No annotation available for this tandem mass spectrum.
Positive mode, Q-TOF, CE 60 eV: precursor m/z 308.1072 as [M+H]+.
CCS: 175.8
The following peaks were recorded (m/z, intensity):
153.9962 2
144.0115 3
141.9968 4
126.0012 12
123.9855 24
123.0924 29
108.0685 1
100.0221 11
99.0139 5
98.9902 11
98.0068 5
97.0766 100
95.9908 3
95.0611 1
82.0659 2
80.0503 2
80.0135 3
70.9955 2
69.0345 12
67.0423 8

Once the [M+H]+ adduct is accounted for, M = 308.1072 - 1.0073 = 307.0999 Da.
We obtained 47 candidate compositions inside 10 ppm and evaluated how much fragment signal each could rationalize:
C11H18FN3O4S -0.9 ppm, 100%
C14H17N3O3S +2.8 ppm, 100%
C9H18ClN7OS +5.6 ppm, 100%
C8H18N7O2PS +6.2 ppm, 100%
C11H15F2N3O5 +6.3 ppm, 91%
Equal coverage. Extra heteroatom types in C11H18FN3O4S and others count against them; C14H17N3O3S stands (+2.8 ppm, RDBE 8).
Explaining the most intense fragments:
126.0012 C5H4NOS+, loss of C9H14N2O2
123.9855 C5H2NOS+, loss of C9H16N2O2
123.0924 C7H11N2+, loss of C7H7NO3S
100.0221 C4H6NS+, loss of C10H12N2O3
98.9902 C4H3OS+, loss of C10H15N3O2
97.0766 C5H9N2+, loss of C9H9NO3S
69.0345 C4H5O+, loss of C10H13N3O2S
Cleavage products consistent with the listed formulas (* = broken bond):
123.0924 *C(C)n1nc(C)cc1C
100.0221 *Nc1cc(*)cs1
97.0766 *n1nc(C)cc1C
69.0345 *C(=O)CC(*)C
Here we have 5-[3-(3,5-dimethyl-1H-pyrazol-1-yl)butanamido]thiophene-3-carboxylic acid, C14H17N3O3S, whose SMILES is Cc1cc(C)n(C(C)CC(=O)Nc2cc(C(=O)O)cs2)n1.
